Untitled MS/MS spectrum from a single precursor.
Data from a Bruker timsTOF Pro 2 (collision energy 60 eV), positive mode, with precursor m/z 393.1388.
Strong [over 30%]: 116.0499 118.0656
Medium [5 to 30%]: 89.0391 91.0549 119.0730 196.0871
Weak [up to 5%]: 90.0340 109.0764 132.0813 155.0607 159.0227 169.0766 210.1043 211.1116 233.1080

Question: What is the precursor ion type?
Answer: [M+H]+
Question: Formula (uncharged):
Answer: C21H20N4O2S
Question: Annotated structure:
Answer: Cc1nn(Cc2ccc(C#N)cc2)c(C)c1S(=O)(=O)N1CCc2ccccc21
